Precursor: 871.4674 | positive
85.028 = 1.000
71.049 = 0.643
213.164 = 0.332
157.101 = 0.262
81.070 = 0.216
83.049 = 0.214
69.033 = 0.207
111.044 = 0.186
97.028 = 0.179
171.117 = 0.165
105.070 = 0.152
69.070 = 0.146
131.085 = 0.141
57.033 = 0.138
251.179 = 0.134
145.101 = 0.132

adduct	[M+H]+
neutral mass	870.4613
formula	C44H70O17
precursor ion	C44H71O17+
fragments	85.028 C4H5O2+, 83.049 C5H7O+, 81.070 C6H9+, 71.049 C4H7O+, 69.033 C4H5O+
np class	Terpenoids > Steroids > Spirostane steroids
smiles	CC1CCC2(OC1)OC1CC3C4CC=C5CC(OC6OC(CO)C(OC7OC(CO)C(O)C7O)C(O)C6OC6OC(C)C(O)C(O)C6O)CCC5(C)C4CCC3(C)C1(O)C2C
name	PolyphyllinH
instrument	Orbitrap ID-X
collision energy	60% (normalized)
